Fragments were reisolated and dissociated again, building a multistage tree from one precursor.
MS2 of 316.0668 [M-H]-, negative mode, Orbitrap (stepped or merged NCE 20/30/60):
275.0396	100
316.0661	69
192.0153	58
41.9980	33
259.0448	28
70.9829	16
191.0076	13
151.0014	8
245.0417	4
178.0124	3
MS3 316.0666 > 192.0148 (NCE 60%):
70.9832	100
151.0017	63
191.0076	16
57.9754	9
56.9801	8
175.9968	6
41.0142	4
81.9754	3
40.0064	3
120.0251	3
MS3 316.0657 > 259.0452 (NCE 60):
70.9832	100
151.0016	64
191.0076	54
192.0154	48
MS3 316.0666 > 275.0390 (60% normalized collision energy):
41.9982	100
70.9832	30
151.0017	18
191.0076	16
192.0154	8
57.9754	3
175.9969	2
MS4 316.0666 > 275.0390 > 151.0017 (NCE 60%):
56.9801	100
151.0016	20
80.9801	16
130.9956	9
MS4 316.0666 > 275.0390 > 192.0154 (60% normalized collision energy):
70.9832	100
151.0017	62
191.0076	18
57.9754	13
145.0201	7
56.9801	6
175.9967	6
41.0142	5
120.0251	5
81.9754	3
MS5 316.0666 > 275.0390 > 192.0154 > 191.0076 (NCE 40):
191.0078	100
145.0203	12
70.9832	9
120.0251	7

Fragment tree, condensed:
C14H11FN5OS- -(C5H6N3O)-> C9H5FN2S-
C14H11FN5OS- -(C2H3N)-> C12H8FN4OS- -(C3H3N2O)-> C9H5FN2S- -(H)-> C9H4FN2S-
formula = C14H12FN5OS
class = Organoheterocyclic compounds > Azoles > Thiazoles
smiles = c1(F)ccc(-c2csc(NN=C(C)c3nonc3C)n2)cc1
